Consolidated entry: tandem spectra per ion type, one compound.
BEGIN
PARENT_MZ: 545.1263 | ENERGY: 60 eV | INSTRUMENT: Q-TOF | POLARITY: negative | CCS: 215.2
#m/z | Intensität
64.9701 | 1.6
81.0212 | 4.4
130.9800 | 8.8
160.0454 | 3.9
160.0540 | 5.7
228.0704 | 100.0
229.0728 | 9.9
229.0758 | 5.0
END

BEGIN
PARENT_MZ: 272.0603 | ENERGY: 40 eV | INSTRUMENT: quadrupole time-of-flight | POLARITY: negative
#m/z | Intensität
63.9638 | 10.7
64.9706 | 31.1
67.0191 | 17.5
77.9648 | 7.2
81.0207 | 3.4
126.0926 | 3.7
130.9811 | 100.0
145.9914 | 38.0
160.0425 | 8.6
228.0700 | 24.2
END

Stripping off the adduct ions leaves 273.0668 from 545.1263 as [2M-H]-; 273.0676 from 272.0603 as [M-H]-.
1. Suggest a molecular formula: C11H15NO5S
2. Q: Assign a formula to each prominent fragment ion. from the [2M-H]- precursor, 228.0704 C10H14NO3S-; 160.0454 C6H10NO2S-; 130.9800 C4H3O3S-
3. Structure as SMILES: C1C(C)CN(S(=O)(=O)c2ccoc2)CC1C(=O)O
4. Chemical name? 1-(furan-3-sulfonyl)-5-methylpiperidine-3-carboxylic acid
